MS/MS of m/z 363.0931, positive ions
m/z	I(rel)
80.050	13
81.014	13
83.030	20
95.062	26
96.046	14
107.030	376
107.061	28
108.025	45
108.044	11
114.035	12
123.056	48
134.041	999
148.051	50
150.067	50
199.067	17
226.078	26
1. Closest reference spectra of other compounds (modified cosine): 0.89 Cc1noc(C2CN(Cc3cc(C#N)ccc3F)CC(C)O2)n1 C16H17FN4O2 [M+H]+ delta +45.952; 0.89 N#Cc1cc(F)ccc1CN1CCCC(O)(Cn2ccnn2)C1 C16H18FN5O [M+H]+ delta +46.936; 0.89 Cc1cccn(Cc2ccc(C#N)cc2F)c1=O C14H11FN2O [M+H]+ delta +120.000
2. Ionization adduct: [M+H]+
3. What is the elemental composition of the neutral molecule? C16H15FN4O3S
4. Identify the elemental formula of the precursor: C16H16FN4O3S+
5. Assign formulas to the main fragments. 148.051 C7H6N3O+; 134.041 C8H5FN+; 107.030 C7H4F+
6. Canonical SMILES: CS(=O)(=O)N1CCc2c(ncn(Cc3cc(F)ccc3C#N)c2=O)C1
7. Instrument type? Bruker timsTOF Pro 2
8. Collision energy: 60 eV
9. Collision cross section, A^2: 181.1
